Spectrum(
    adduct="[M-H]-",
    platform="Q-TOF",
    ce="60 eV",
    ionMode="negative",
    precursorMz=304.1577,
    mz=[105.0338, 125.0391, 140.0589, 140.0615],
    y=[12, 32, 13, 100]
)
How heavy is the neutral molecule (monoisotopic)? 305.1652. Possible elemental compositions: C15H20FN5O (-0.7 ppm), C10H23N7O2S (+5.2 ppm), C15H23N5S (-8.0 ppm); 17 CHNOPSFCl formulas within 10 ppm. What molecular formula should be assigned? C15H20FN5O. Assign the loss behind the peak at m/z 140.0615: C9H12N2O. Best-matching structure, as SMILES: CCc1ncnc(NCC2CCOC2c2ccnn2C)c1F.
